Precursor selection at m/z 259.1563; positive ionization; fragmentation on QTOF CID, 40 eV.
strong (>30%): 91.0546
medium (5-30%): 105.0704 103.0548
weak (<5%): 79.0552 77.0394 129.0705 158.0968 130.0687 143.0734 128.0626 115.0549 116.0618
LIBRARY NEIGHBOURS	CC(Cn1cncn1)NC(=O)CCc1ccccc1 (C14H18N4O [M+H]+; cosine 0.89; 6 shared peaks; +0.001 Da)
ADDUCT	[M+H]+
FORMULA	C14H18N4O
PRECURSOR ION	C14H19N4O+
FRAGMENTS	105.0704 C8H9+; 103.0548 C8H7+; 91.0546 C7H7+; 79.0552 C6H7+; 77.0394 C6H5+
DIAGNOSTIC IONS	91.0546 = benzyl/tropylium, 77.0394 = phenyl
SMILES	CC(=O)N(C)Cc1cn(CCc2ccccc2)nn1
NAME	N-methyl-N-{[1-(2-phenylethyl)-1H-1,2,3-triazol-4-yl]methyl}acetamide
